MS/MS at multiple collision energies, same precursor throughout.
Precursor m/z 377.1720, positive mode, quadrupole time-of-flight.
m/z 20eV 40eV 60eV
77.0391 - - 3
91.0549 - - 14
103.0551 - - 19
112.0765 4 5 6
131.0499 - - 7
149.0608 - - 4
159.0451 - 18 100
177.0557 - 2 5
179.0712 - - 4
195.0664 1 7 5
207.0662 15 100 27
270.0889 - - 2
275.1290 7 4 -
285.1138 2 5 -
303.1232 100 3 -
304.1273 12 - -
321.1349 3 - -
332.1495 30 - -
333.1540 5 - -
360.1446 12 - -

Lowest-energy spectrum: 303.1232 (C17H19O5+) on top. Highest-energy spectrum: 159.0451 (C10H7O2+) on top.
1. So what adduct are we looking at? [M+H]+
2. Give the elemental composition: C19H24N2O6
3. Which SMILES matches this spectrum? COc1c(C)c2c(c(O)c1CC=C(C)CCC(=O)NCC(N)=O)C(=O)OC2
